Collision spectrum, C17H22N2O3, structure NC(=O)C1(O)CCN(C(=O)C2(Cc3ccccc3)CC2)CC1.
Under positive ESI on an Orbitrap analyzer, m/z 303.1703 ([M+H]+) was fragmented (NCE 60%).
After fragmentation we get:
# ProductMz	height
91.0539	1.000
98.0597	0.021
103.0539	0.091
115.0540	0.043
116.0618	0.126
117.0696	0.082
129.0696	0.145
131.0853	0.319
